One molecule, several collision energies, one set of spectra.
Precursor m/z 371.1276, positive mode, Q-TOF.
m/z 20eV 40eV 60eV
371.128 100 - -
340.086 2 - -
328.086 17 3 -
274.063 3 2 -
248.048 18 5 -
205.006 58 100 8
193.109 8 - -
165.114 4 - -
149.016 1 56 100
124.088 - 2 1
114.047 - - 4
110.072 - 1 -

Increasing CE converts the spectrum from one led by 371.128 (C19H20ClN4O2+) to one led by 149.016 (C9H6Cl+).
How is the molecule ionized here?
[M+H]+
What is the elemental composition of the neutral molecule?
C19H19ClN4O2
Which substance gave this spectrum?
1-[5-(2-chlorophenyl)furan-2-carbonyl]-4-(1-methyl-1H-pyrazol-4-yl)piperazine
Best-matching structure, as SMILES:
c1cc(-c2ccccc2Cl)oc1C(=O)N1CCN(c2cnn(C)c2)CC1
